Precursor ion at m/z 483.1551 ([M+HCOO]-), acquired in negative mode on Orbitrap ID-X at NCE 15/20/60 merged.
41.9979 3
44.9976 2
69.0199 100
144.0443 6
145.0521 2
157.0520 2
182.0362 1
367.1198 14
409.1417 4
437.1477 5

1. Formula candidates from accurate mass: C22H23ClN6O2 (-0.5 ppm), C12H20F6N8O3 (+1.5 ppm), C12H23FN10O5S (+2.6 ppm), C10H25F3N10O2S2 (+3.1 ppm), C24H32Cl2OS (+4.1 ppm); 118 CHNOPSFCl formulas within 5 ppm
2. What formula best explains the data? C22H23ClN6O2
3. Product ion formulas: 437.1477 C22H22ClN6O2-
4. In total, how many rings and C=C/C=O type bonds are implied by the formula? 14
5. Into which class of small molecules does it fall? Organoheterocyclic compounds > Indoles and derivatives > Indoles
6. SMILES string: COc1ccc2[nH]cc(CCNC(=O)CC(Cn3cnnn3)c3ccc(Cl)cc3)c2c1
